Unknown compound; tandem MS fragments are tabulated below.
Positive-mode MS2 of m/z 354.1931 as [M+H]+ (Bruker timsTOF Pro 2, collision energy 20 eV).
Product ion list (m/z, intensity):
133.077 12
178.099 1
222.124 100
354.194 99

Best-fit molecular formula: C19H23N5O2. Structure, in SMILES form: Cc1nc2ccccc2n1CCNC(=O)c1n[nH]c2c1CC(C)OC2C.
